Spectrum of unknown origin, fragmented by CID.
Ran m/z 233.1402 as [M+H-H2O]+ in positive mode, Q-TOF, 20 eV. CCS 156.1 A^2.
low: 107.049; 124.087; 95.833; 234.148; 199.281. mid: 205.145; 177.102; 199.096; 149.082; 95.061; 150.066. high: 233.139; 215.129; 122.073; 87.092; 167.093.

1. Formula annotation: C12H18N4O2
2. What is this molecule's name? N-[(1-hydroxycyclobutyl)methyl]-6-methyl-2-(methylamino)pyrimidine-4-carboxamide
3. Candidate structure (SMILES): CNc1nc(C)cc(C(=O)NCC2(O)CCC2)n1
